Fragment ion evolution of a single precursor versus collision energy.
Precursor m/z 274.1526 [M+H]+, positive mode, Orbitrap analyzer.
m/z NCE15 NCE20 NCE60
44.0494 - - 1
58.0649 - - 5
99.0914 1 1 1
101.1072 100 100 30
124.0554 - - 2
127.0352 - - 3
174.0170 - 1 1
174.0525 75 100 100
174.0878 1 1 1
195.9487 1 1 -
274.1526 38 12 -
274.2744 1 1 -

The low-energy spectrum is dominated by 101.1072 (C5H13N2+), the high-energy spectrum by 174.0525 (C8H7F3N+).
{"formula": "C13H18F3N3", "smiles": "CN1CCN(Cc2ccc(N)cc2C(F)(F)F)CC1"}
